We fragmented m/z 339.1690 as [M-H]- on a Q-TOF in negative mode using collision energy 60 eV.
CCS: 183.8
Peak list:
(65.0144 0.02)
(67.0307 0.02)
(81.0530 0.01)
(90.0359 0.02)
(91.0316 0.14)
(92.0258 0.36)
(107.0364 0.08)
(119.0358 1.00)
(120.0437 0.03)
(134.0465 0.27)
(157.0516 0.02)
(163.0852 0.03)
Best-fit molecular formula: C16H20N8O
Tentative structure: C1(=O)CCC(CNc2ccc3nncn3n2)C(c2cnn(C)c2)N1C
